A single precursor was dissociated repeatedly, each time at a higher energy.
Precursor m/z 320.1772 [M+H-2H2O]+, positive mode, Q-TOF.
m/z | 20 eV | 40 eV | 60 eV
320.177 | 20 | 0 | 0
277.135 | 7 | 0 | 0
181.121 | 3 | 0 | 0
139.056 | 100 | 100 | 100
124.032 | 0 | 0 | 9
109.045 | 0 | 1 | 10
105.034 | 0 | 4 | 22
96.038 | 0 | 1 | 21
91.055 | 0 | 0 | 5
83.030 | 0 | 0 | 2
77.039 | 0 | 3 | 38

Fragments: 105.034 C7H5O+, 77.039 C6H5+
Formula: C20H25N3O3
Smiles: CN(C)C(=O)c1cccc(CNC(=O)NC(CO)Cc2ccccc2)c1
